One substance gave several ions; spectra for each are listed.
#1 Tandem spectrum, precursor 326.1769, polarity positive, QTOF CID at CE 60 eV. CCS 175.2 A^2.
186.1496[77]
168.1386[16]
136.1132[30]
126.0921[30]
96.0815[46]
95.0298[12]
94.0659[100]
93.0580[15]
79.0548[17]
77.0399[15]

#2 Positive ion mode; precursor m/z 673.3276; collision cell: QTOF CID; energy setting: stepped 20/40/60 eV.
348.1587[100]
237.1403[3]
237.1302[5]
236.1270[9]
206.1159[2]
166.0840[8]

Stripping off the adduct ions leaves 325.1696 from 326.1769 as [M+H]+, 325.1692 from 673.3276 as [2M+Na]+.
1. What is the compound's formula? C17H24FNO4
2. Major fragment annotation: from the [2M+Na]+ precursor, 348.1587 C17H24FNNaO4+; 166.0840 C7H13NNaO2+
3. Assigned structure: COCC1(O)CCN(C(=O)C(C)(C)Oc2ccc(F)cc2)CC1
